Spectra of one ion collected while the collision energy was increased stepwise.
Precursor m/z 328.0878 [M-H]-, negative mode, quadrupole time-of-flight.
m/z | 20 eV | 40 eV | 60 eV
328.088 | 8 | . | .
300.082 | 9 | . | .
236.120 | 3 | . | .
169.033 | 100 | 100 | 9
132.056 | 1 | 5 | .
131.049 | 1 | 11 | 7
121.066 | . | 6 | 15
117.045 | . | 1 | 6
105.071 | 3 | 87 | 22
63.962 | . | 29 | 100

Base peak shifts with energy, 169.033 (C8H9O2S-) first, then 63.962 (O2S-) at the top of the ramp.
- What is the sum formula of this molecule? C15H15N5O2S
- Structure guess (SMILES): Cc1ccc(C)c(S(=O)(=O)Nc2ccccc2-n2cnnn2)c1
